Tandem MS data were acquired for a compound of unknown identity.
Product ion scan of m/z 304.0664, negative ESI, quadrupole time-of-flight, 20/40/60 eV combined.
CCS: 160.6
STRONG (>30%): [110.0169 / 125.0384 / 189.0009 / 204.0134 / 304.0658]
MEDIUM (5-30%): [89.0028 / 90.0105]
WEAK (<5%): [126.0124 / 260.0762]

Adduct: [M-H]-
Precursor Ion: C12H15FNO5S-
Formula: C12H16FNO5S
Rdbe: 5
Smiles: COc1cc(S(=O)(=O)NC(C(=O)O)C(C)C)ccc1F
Name: (2R)-2-(4-fluoro-3-methoxybenzenesulfonamido)-3-methylbutanoic acid
